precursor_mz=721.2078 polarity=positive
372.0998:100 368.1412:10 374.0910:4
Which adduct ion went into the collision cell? [2M+Na]+. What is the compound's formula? C16H19N3O4S. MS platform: Bruker timsTOF Pro 2. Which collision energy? 20 eV. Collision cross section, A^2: 262.6.
